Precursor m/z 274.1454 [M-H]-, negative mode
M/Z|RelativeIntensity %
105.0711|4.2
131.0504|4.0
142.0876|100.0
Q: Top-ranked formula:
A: C16H21NO3
Q: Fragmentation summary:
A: 142.0876 C7H12NO2-; 131.0504 C9H7O-; 105.0711 C8H9-
Q: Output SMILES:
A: c1cccc(CC(=O)N2CCC(CC(=O)O)CC2)c1C
Q: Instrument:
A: Orbitrap ID-X
Q: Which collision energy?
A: NCE 30%
